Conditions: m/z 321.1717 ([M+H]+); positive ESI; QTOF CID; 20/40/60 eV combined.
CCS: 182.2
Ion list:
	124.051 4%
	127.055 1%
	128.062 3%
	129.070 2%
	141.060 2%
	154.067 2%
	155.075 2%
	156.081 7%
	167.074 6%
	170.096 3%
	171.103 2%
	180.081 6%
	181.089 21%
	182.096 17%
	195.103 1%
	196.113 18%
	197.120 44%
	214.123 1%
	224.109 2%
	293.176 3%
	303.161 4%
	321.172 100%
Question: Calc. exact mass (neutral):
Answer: 320.1637
Question: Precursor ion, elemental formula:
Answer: C19H21N4O+
Question: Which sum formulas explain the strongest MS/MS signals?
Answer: 303.161 C19H19N4+; 197.120 C14H15N+; 196.113 C14H14N+; 182.096 C13H12N+; 181.089 C13H11N+; 180.081 C13H10N+; 167.074 C12H9N+; 156.081 C11H10N+
Question: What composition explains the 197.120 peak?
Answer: C14H15N+
Question: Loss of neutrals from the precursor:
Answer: H2O (water) to 303.161
Question: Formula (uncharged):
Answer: C19H20N4O
Question: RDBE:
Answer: 12
Question: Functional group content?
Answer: amide; benzene ring; pyridine; pyrazole
Question: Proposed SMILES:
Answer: Cc1cc(C)c2nc(C3CC3)cc(C(=O)Nc3ccn(C)n3)c2c1
Question: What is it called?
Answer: 2-cyclopropyl-6,8-dimethyl-N-(1-methyl-1H-pyrazol-3-yl)quinoline-4-carboxamide
